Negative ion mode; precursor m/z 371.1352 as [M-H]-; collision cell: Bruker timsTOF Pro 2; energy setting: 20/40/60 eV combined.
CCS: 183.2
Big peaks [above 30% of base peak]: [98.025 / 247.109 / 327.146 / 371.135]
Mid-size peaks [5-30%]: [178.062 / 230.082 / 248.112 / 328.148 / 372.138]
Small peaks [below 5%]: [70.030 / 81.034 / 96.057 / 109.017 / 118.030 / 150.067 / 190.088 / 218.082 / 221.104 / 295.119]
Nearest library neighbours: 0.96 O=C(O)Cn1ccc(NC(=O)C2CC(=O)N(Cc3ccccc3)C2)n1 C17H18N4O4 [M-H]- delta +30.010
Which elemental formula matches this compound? C18H20N4O5
Key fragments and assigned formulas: 327.146 C17H19N4O3-, 247.109 C13H15N2O3-, 98.025 C4H4NO2-
Which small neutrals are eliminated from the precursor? CO2 (carbon dioxide) to 327.146
RDBE: 11
Predicted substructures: carboxylic acid; amide; lactam; methoxy; benzene ring; pyrazole
What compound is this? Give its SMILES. COc1ccc(CN2CC(C(=O)Nc3ccn(CC(=O)O)n3)CC2=O)cc1
Name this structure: 2-(3-{1-[(4-methoxyphenyl)methyl]-5-oxopyrrolidine-3-amido}-1H-pyrazol-1-yl)acetic acid
